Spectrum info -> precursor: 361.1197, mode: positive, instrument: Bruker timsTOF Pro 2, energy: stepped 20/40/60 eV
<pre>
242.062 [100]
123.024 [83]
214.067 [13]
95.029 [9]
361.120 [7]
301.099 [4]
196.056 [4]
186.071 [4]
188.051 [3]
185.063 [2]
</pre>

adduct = [M+H]+
formula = C18H17FN2O5
fragments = 242.062 C14H9FNO2+, 214.067 C13H9FNO+, 123.024 C7H4FO+
rdbe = 11
groups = ester, amide, alcohol, methoxy, benzene ring, aryl fluoride
smiles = C(O)(CNC(=O)c1cccc(NC(=O)c2ccc(F)cc2)c1)C(=O)OC
